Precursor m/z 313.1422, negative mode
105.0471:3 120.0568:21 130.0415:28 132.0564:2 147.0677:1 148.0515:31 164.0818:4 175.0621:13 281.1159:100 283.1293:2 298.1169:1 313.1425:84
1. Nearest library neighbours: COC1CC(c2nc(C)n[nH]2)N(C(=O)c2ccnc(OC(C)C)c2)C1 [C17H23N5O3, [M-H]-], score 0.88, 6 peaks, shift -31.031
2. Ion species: [M-H]-
3. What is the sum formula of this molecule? C15H18N6O2
4. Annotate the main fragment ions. 281.1159 C14H13N6O-, 175.0621 C8H7N4O-, 148.0515 C7H6N3O-, 130.0415 C7H4N3-, 120.0568 C6H6N3-
5. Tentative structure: COC1CC(c2nc(C)n[nH]2)N(C(=O)c2cc(C#N)cn2C)C1
6. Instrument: Bruker timsTOF Pro 2
7. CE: 20 eV
8. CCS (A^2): 174.5
